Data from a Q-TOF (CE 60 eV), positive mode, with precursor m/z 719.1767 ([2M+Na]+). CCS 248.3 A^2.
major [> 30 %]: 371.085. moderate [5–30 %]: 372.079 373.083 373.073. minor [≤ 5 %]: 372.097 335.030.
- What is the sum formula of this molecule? C17H17FN2O3S
